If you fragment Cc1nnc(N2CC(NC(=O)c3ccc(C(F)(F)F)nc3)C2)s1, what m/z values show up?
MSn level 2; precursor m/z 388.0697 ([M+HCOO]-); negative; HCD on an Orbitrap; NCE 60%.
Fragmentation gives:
# LARGE [>30%]
146.021
# MEDIUM [5-30%]
57.975 215.043
# SMALL [<5%]
41.998 [CNO-] 68.995 [CF3-] 76.019 [C5H2N-] 114.012 190.011
